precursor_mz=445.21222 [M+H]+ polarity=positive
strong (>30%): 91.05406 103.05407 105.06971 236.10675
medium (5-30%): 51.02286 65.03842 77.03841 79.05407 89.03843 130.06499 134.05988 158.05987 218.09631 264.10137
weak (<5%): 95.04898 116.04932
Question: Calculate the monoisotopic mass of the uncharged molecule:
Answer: 444.2049
Question: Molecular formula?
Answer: C27H28N2O4
Question: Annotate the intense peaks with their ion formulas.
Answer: 236.10675 C16H14NO+, 103.05407 C8H7+, 91.05406 C7H7+
Question: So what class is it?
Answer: Carboxylic acids and derivatives
Question: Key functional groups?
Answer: amide, lactam, methoxy, benzene ring
Question: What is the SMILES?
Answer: COc1ccc(CCNC(=O)C(Cc2ccccc2)N2Cc3ccccc3C2=O)cc1OC
Question: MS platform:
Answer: Orbitrap ID-X, MSn scans merged into one pseudo-MS2
Question: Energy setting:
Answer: merged NCE 15/20/30/40/60
